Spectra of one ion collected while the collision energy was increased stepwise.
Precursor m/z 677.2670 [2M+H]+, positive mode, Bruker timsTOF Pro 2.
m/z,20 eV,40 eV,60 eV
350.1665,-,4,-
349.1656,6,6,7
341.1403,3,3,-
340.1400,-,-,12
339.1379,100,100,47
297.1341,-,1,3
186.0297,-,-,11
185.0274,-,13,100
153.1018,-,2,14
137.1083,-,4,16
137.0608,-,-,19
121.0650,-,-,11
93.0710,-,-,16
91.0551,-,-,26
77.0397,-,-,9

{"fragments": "185.0274 C8H9O3S+; 153.1018 C8H13N2O+; 137.1083 C8H13N2+; 121.0650 C8H9O+; 93.0710 C7H9+; 91.0551 C7H7+", "formula": "C16H22N2O4S", "smiles": "COc1ccc(C)cc1S(=O)(=O)N1CCC2(CC1)CNC(=O)C2"}
